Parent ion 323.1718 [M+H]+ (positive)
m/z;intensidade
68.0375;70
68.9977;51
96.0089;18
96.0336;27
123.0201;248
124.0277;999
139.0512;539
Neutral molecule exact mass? 322.1641. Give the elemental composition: C15H22N4O4. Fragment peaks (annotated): 139.0512 C6H7N2O2+; 124.0277 C5H4N2O2+; 123.0201 C5H3N2O2+. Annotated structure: CNC(=O)C12CCOCC1CN(C(=O)c1cnn(C)c1OC)C2. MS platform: Bruker timsTOF Pro 2. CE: 60 eV. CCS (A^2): 173.9.
